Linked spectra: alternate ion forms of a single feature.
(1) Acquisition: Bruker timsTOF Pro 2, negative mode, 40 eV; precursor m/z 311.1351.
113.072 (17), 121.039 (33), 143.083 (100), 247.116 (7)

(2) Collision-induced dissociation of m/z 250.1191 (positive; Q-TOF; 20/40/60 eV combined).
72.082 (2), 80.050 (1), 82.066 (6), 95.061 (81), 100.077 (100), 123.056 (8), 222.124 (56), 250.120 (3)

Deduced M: 266.1369 from 311.1351 as [M+HCOO]-; 266.1384 from 250.1191 as [M+H-NH3]+.
Composition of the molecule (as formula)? C12H18N4O3. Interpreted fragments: from the [M+HCOO]- precursor, 143.083 C6H11N2O2-; 121.039 C6H5N2O-; 113.072 C5H9N2O-. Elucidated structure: C(=O)(Cc1cnn(C)c1)N1CCOC(C)C1C(N)=O.
